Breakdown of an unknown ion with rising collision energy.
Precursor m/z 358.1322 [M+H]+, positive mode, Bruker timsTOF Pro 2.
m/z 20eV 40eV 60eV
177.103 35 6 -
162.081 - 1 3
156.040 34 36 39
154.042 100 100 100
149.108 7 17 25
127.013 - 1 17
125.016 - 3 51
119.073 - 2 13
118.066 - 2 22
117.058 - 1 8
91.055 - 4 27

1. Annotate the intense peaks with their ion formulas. 177.103 C10H13N2O+, 154.042 C8H9ClN+, 149.108 C9H13N2+, 125.016 C7H6Cl+, 119.073 C8H9N+, 118.066 C8H8N+, 91.055 C7H7+
2. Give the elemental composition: C19H20ClN3O2
3. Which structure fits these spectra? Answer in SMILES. Cc1ccc(Cl)cc1NCC(=O)N1c2ccccc2NC(=O)C1(C)C
4. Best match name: 4-{2-[(5-chloro-2-methylphenyl)amino]acetyl}-3,3-dimethyl-1,2,3,4-tetrahydroquinoxalin-2-one
